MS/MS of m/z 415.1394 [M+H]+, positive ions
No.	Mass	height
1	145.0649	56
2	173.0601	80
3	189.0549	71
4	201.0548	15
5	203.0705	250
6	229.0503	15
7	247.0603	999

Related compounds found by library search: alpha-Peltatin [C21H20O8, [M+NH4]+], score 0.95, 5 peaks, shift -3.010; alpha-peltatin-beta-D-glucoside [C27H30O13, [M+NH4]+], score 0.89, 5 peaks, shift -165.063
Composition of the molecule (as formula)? C22H22O8
Product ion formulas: 247.0603 C13H11O5+, 203.0705 C12H11O3+, 189.0549 C11H9O3+, 173.0601 C11H9O2+, 145.0649 C10H9O+
If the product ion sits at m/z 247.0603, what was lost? C9H12O3
Compound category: Lignan lactones
Top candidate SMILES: COc1cc(C2c3cc4c(c(O)c3CC3COC(=O)C32)OCO4)cc(OC)c1OC
Q: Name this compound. beta-Peltatin
Where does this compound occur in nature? Podophyllum peltatum, Sinopodophyllum hexandrum, Linum flavum, Linum capitatum and others
Which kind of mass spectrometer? Orbitrap ID-X
Collision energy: NCE 20
